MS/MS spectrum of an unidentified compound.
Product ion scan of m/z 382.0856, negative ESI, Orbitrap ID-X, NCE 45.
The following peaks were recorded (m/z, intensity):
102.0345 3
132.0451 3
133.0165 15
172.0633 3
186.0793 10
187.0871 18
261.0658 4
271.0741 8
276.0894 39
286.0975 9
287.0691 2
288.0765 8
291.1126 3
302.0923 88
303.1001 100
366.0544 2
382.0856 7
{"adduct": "[M-H]-", "formula": "C19H17N3O4S", "smiles": "COc1cc(C#N)ccc1S(=O)(=O)Nc1ccc2c(c1)cc(C)c(=O)n2C", "name": "NI-57"}
